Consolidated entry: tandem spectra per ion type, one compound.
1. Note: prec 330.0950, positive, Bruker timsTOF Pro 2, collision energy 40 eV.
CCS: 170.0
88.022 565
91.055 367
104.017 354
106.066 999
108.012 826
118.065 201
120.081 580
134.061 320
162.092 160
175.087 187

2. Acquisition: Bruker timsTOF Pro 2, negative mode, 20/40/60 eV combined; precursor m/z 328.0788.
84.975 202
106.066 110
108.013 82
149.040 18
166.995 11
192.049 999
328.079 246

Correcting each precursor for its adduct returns 329.0877 from 330.0950 as [M+H]+, 329.0861 from 328.0788 as [M-H]-.
{"formula": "C13H19N3O3S2", "fragments": "from the [M-H]- precursor, 192.049 C10H10NOS-; 108.013 C2H6NO2S-; 106.066 C7H8N-; 84.975 C3HOS-", "smiles": "Cc1ccccc1NC(=O)C1CSCN1S(=O)(=O)N(C)C"}
